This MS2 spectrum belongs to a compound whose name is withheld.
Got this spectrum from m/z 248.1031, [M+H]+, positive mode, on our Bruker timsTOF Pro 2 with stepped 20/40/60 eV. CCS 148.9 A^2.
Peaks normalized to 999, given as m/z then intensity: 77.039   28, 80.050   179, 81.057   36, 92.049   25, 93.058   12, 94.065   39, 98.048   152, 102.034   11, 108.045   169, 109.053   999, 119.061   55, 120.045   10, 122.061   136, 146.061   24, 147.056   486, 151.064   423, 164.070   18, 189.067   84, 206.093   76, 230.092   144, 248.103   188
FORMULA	C12H13N3O3
SMILES	CC(=O)Nc1ccc(OCc2nnc(C)o2)cc1
